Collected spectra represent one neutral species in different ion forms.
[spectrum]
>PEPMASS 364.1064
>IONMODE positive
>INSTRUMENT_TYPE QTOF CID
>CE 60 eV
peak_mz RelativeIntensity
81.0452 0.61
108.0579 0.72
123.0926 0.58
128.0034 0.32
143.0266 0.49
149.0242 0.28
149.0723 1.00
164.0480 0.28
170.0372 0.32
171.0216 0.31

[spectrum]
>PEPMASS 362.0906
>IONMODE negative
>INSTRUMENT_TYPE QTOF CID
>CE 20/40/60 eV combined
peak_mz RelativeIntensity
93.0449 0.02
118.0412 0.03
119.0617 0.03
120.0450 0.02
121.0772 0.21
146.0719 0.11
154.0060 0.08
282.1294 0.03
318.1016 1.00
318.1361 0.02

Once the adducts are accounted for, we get 363.0991 from 364.1064 as [M+H]+, 363.0979 from 362.0906 as [M-H]-.
formula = C17H18ClN3O4
fragments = from the [M+H]+ precursor, 171.0216 C8H8ClO2+; 170.0372 C8H9ClNO+; 143.0266 C7H8ClO+; 123.0926 C7H11N2+; 81.0452 C4H5N2+
smiles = COc1ccc(C(NC(=O)c2cnn3c2CCCC3)C(=O)O)cc1Cl
name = 2-(3-chloro-4-methoxyphenyl)-2-({4H,5H,6H,7H-pyrazolo[1,5-a]pyridin-3-yl}formamido)acetic acid
